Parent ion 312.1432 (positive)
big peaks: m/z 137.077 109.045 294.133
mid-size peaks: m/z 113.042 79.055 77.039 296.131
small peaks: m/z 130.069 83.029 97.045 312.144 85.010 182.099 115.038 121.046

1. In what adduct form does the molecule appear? [M+H]+
2. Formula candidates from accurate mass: C14H16F3N5 (+0.5 ppm), C16H22FNO2S (+1.3 ppm), C13H20F3NO4 (+4.8 ppm), C13H26FNO2S2 (-9.6 ppm), C10H21N3O8 (+9.8 ppm); 27 CHNOPSFCl formulas within 10 ppm
3. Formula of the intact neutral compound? C16H22FNO2S
4. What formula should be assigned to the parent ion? C16H23FNO2S+
5. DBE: 6
6. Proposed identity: 2-(4-fluorophenyl)-N-[(4-hydroxythian-4-yl)methyl]-2-methylpropanamide
7. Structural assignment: CC(C)(C(=O)NCC1(O)CCSCC1)c1ccc(F)cc1
8. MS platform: Bruker timsTOF Pro 2
9. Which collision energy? stepped 20/40/60 eV
10. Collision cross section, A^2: 173.1
